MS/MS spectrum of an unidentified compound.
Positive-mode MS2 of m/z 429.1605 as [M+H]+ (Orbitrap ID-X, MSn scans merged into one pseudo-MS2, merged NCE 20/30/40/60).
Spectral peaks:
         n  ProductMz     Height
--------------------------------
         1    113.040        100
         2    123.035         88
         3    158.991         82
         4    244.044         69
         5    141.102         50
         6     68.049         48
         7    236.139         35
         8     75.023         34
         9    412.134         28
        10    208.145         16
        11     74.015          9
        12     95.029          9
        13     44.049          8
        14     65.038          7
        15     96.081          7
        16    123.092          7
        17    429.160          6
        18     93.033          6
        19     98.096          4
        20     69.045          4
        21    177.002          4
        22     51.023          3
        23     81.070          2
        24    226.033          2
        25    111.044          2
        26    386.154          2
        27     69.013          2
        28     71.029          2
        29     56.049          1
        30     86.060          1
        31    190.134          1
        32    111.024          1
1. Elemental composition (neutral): C18H25FN4O5S
2. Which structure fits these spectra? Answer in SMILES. c1(S(=O)(=O)N2CC(O)CC2C(=O)NCC2CCCN(C(N)=O)C2)ccc(F)cc1
